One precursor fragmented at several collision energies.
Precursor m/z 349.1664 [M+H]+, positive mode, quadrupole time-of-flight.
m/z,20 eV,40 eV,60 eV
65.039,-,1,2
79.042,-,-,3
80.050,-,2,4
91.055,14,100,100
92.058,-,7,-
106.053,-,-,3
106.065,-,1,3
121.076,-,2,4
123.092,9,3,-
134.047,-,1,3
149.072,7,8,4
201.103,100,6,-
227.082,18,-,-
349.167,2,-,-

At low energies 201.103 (C12H13N2O+) dominates the spectrum; 91.055 (C7H7+) does so at high energies.
Question: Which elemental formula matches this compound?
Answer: C20H20N4O2
Question: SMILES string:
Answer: CC(NC(=O)Nc1cccn(Cc2ccccc2)c1=O)c1ccncc1
